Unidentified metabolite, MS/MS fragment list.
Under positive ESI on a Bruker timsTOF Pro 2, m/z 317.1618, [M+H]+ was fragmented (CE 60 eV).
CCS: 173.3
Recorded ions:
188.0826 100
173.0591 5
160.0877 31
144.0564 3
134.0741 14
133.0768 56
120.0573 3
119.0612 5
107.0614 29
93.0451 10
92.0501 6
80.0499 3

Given [M+H]+, one obtains M = 317.1618 - 1.0073 = 316.1545 Da.
35 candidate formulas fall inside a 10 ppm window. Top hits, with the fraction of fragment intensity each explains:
C14H25N2O4P -2.1 ppm, 98%
C16H20N4O3 +3.1 ppm, 100%
C14H17FN8 -4.7 ppm, 100%
C16H20F4N2 -5.5 ppm, 82%
C9H17FN10O2 +8.0 ppm, 99%
Although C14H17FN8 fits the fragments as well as C16H20N4O3 does, the formula is C16H20N4O3 (+3.1 ppm, RDBE 9).
With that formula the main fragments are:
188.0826 C10H10N3O+, loss of C6H11NO2
160.0877 C9H10N3+, loss of C7H11NO3
92.0501 C6H6N+, loss of C10H15N3O3
Structural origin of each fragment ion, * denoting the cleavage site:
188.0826 *C(=O)c1c(C)nn2c(C)cc(C)nc12
160.0877 *c1c(C)nn2c(C)cc(C)nc12
Match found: C16H20N4O3 / Cc1cc(C)n2nc(C)c(C(=O)N3CCC(C)(C(=O)O)C3)c2n1
